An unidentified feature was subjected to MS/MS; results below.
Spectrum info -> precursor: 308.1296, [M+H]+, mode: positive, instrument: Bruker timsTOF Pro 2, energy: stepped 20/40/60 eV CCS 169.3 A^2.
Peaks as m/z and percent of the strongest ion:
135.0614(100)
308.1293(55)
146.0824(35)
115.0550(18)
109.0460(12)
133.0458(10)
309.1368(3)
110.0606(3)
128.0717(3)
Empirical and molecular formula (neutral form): C16H18FNO4. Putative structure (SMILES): O=C(C1CCc2cc(F)ccc21)N1CCC(O)(C(=O)O)CC1.
